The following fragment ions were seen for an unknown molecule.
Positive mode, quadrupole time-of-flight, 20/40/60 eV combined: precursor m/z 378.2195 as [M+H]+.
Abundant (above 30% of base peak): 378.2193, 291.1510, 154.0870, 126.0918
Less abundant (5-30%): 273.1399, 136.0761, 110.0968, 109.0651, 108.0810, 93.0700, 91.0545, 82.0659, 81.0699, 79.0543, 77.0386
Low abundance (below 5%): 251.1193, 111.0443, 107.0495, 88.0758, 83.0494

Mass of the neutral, [M+H]+ basis: 378.2195 - 1.0073 = 377.2122 Da
Tolerance 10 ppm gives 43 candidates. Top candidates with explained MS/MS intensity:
C20H28FN3O3 +2.0 ppm, 97%
C12H27N9O5 -3.4 ppm, 100%
C23H27N3O2 +5.0 ppm, 100%
C18H28ClN7 +7.3 ppm, 100%
Fragment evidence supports C20H28FN3O3 and C12H27N9O5 equally; accepted formula C20H28FN3O3 at +2.0 ppm with RDBE 8.
Can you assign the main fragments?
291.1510 C16H20FN2O2+, loss of morpholine (C4H9NO)
136.0761 C8H10NO+, loss of C12H19FN2O2
126.0918 C7H12NO+, loss of C13H17FN2O2
110.0968 C7H12N+, loss of C13H17FN2O3
109.0651 C7H9O+, loss of C13H20FN3O2
108.0810 C7H10N+, loss of C13H19FN2O3
93.0700 C7H9+, loss of C13H20FN3O3
91.0545 C7H7+, loss of C13H22FN3O3; benzyl/tropylium
81.0699 C6H9+, loss of C14H20FN3O3
Here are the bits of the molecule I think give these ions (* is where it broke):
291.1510 *C(CNC(=O)N1CCC2CCC(O)C21)c1ccc(F)cc1
136.0761 *C(=O)N1CCC2CCC(*)C21
126.0918 *N1CCC2CCC(O)C21
110.0968 *C1CCC2CCN(*)C12
The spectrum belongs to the C20H28FN3O3 compound C1CC2CCN(C(=O)NCC(c3ccc(F)cc3)N3CCOCC3)C2C1O.
